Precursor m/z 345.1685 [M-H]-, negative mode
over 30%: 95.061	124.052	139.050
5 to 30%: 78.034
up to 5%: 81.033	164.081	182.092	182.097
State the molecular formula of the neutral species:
C16H22N6O3
Annotate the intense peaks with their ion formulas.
182.092 C8H12N3O2-, 139.050 C6H7N2O2-, 124.052 C5H6N3O-, 95.061 C5H7N2-, 78.034 C5H4N-
Proposed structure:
CCc1cc(C(=O)N2CCOC(CNc3nccn(C)c3=O)C2)[nH]n1
What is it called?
3-({[4-(3-ethyl-1H-pyrazole-5-carbonyl)morpholin-2-yl]methyl}amino)-1-methyl-1,2-dihydropyrazin-2-one
Instrument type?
Bruker timsTOF Pro 2
Collision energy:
40 eV
Collision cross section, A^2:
178.8
